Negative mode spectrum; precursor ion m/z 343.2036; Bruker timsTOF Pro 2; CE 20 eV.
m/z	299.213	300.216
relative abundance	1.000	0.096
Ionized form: [M-H]-
Q: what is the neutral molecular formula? C20H28N2O3
Which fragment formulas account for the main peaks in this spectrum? 299.213 C19H27N2O-
Which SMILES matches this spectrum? CN(CCC(=O)N1Cc2ccccc2C(C(=O)O)C1)C1CCCCC1
